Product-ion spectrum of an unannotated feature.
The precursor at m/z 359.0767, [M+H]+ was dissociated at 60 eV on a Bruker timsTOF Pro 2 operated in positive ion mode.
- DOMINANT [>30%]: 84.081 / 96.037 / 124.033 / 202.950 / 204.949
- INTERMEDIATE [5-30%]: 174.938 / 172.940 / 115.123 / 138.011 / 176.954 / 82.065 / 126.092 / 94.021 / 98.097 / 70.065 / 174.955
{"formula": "C15H20BrFN2O2", "smiles": "Fc1cc(Br)ccc1OCCC(=O)N1CCC(CNC)C1", "name": "3-(4-bromo-2-fluorophenoxy)-1-{3-[(methylamino)methyl]pyrrolidin-1-yl}propan-1-one"}
